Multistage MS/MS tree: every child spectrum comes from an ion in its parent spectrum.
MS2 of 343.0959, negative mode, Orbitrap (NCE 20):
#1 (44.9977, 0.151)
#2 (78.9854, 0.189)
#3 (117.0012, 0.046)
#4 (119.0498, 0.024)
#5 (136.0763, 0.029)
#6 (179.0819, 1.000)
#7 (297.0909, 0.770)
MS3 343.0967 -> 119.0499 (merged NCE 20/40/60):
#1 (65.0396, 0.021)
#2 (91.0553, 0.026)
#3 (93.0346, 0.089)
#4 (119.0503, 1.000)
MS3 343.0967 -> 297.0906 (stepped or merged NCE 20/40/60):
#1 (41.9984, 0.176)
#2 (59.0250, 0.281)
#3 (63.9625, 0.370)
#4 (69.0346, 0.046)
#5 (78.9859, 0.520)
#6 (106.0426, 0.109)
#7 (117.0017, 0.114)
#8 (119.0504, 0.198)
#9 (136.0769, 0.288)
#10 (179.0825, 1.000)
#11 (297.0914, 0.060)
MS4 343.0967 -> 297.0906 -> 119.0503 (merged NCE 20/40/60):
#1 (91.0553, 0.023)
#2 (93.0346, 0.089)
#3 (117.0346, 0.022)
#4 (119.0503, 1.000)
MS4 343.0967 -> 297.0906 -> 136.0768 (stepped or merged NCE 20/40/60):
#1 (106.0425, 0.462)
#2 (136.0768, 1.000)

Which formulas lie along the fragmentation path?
C14H19N2O6S- -(C6H12N2O5S)-> C8H7O-
C14H19N2O6S- -(CH2O2)-> C13H17N2O4S- -(C5H10N2O3S)-> C8H7O-
C14H19N2O6S- -(CH2O2)-> C13H17N2O4S- -(C5H7NO3S)-> C8H10NO-
{"adduct": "[M+HCOO]-", "formula": "C13H18N2O4S", "smiles": "O=C(NCCc1ccc(O)cc1)NC1CCS(=O)(=O)C1"}
